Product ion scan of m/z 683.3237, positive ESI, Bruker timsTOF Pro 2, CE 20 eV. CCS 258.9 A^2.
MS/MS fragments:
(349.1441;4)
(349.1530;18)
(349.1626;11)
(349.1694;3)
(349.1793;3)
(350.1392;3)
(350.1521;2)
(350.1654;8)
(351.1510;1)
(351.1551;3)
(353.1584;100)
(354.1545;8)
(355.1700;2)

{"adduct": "[2M+Na]+", "formula": "C15H21F3N4O"}
